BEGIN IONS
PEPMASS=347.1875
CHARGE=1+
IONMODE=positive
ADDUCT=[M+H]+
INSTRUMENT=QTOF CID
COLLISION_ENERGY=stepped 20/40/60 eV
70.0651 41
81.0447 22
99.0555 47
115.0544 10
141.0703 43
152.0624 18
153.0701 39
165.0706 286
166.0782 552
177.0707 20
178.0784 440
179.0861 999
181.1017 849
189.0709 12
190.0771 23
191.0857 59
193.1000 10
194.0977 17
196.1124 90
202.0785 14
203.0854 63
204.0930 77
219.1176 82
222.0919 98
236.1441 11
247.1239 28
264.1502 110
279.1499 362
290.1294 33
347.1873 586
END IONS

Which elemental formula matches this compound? C21H22N4O. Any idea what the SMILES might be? O=C(NCc1ccccc1-c1ccc(Cn2ccnc2)cc1)NC1CC1.
